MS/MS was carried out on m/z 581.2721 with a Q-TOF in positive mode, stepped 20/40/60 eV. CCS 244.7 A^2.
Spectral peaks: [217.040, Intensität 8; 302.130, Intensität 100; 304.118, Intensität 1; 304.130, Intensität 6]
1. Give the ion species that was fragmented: [2M+Na]+
2. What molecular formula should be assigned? C14H21N3OS
3. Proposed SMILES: Cc1cnc(C(NC(=O)N(C)C2CCC2)C2CC2)s1
